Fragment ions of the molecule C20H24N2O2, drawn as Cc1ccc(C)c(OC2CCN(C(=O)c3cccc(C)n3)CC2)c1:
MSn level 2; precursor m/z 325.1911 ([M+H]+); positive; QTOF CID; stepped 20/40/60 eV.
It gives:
92.050(100%) [C6H6N+]
120.045(18%) [C7H6NO+]
149.071(12%) [C8H9N2O+]
203.119(69%) [C12H15N2O+]
325.192(56%) [C20H25N2O2+]
